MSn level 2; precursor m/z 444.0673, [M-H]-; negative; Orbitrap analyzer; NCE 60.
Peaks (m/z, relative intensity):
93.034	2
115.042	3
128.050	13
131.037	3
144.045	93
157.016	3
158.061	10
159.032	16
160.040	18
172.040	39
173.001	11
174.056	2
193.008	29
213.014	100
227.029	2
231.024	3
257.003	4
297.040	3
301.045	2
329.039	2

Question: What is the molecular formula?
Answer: C20H13F6NO4
Question: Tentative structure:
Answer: N#CC(=Cc1ccc(OCc2ccc(C(F)(F)F)cc2C(F)(F)F)c(OC)c1)C(=O)O
Question: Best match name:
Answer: PROTAC ERRalpha ligand 2
